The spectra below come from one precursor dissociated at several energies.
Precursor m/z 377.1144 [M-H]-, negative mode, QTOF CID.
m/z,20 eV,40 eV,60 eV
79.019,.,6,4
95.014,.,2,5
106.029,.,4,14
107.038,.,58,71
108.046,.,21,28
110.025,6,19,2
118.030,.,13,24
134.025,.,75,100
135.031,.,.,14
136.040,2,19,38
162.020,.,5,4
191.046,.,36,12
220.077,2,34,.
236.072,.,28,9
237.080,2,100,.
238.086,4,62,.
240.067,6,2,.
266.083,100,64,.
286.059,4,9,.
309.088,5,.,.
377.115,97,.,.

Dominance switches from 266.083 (C16H12NO3-) to 134.025 (C7H4NO2-) across the collision energy range.
FRAGMENTS: 266.083 C16H12NO3-; 238.086 C15H12NO2-; 236.072 C15H10NO2-; 220.077 C15H10NO-; 191.046 C9H7N2O3-; 136.040 C7H6NO2-; 134.025 C7H4NO2-; 118.030 C7H4NO-
FORMULA: C21H18N2O5
SMILES: c1c(NC(=O)C(Cc2ccccc2)NC(=O)c2ccco2)ccc2c1OCO2
